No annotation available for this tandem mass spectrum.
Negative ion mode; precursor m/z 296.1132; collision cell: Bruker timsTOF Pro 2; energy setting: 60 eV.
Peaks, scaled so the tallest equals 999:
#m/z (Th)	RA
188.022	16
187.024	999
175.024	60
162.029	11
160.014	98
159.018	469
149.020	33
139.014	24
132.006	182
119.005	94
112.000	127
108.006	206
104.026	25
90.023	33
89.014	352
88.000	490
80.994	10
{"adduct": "[M-H]-", "formula": "C13H14F3N5", "smiles": "FC(F)(F)c1nnc2ccc(NCC3CC=CCC3)nn12"}
